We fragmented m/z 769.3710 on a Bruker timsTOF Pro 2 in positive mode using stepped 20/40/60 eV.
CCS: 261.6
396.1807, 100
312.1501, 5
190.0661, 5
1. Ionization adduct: [2M+Na]+
2. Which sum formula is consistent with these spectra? C19H24FN5O2
